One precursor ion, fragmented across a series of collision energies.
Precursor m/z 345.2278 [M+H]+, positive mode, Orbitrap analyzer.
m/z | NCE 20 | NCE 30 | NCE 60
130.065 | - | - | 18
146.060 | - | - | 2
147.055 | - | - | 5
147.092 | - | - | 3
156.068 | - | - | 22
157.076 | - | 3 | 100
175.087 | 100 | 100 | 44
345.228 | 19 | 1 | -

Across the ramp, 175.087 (C10H11N2O+) is the base peak at the low end and 157.076 (C10H9N2+) at the high end.
FRAGMENTS	175.087 C10H11N2O+; 157.076 C10H9N2+; 156.068 C10H8N2+; 130.065 C9H8N+
FORMULA	C19H28N4O2
SMILES	C(C)(C)C(=O)NC1CCCN(C(=O)c2cccnc2N2CCCC2)C1
